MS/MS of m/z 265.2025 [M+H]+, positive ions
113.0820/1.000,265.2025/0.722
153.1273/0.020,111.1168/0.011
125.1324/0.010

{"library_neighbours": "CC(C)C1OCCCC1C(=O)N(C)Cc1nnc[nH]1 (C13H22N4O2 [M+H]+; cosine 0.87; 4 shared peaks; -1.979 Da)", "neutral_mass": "264.1950", "formula": "C14H24N4O", "fragments": "113.0820 C4H9N4+", "smiles": "CCn1cnnc1NC(=O)CC1CCCCC1(C)C", "instrument": "Orbitrap ID-X", "collision_energy": "NCE 20%"}
